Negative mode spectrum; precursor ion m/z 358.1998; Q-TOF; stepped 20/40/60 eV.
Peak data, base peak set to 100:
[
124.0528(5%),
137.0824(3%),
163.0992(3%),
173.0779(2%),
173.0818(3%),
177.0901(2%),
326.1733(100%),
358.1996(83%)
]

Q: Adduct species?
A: [M-H]-
Q: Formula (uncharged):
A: C17H25N7O2
Q: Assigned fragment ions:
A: 326.1733 C16H20N7O-; 124.0528 C5H6N3O-
Q: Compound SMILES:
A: COC1CC(CNC(=O)Cn2ccnc2)N(c2cc(N(C)C)ncn2)C1
